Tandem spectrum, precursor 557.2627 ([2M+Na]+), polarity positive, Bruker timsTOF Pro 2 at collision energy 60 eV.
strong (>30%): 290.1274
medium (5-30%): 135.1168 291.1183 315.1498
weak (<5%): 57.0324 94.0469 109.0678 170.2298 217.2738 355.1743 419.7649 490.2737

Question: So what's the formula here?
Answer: C16H17N3O
Question: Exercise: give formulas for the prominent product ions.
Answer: 290.1274 C16H17N3NaO+
Question: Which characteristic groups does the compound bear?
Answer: amide; benzene ring
Question: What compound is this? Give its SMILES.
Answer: C1CCC(N(C(=O)c2cnccn2)c2ccccc2)C1
